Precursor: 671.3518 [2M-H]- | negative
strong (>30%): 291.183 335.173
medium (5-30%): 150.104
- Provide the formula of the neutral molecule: C16H24N4O4
- Fragmentation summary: 335.173 C16H23N4O4-, 291.183 C15H23N4O2-, 150.104 C8H12N3-
- Detected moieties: carboxylic acid; urea; piperidine; morpholine; pyrazole
- Suggested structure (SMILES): CC1CN(C(=O)N2CCC(n3ccc(C(=O)O)n3)CC2)CC(C)O1
- Compound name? 1-{1-[(2R,6S)-2,6-dimethylmorpholine-4-carbonyl]piperidin-4-yl}-1H-pyrazole-3-carboxylic acid
- Instrument: Bruker timsTOF Pro 2
- Energy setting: stepped 20/40/60 eV
- CCS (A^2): 259.9
